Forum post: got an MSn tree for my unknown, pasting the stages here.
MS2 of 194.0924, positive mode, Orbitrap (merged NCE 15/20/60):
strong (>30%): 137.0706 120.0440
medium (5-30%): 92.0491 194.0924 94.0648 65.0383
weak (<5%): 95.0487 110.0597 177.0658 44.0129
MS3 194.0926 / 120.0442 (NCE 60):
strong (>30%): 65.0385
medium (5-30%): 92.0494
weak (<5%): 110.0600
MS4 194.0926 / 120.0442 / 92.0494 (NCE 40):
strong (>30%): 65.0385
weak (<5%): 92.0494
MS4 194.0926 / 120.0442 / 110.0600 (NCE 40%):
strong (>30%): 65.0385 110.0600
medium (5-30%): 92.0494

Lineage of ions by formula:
C9H12N3O2+, minus C2H6N2O gives C7H6NO+, minus CO gives C6H6N+
1. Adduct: [M+H]+
2. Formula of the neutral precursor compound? C9H11N3O2
3. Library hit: 4-(2-aminoacetamido)benzamide
4. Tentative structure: NCC(=O)Nc1ccc(C(N)=O)cc1
